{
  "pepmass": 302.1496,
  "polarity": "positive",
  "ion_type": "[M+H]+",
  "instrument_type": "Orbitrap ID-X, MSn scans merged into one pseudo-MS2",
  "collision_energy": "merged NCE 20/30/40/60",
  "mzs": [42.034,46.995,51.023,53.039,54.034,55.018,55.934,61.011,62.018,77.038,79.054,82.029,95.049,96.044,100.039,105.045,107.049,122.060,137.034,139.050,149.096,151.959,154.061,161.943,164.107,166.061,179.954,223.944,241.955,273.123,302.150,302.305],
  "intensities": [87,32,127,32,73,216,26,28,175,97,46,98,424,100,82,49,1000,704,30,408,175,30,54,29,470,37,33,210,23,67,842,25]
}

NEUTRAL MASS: 301.1426
CANDIDATE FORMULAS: C16H19N3O3 (-1.1 ppm), C11H20ClN7O (+1.8 ppm), C10H20N7O2P (+2.4 ppm), C9H25ClN5O2P (-3.7 ppm), C16H22ClF2N (+4.8 ppm); 16 CHNOPSFCl formulas within 5 ppm
FORMULA: C16H19N3O3
FRAGMENTS: 164.107 C10H14NO+, 139.050 C6H7N2O2+, 122.060 C7H8NO+, 107.049 C7H7O+, 95.049 C6H7O+
SMILES: CCCOc1ccc(CNC(=O)c2cnc(OC)nc2)cc1
NAME: 2-METHOXY-N-[(4-PROPOXYPHENYL)METHYL]PYRIMIDINE-5-CARBOXAMIDE
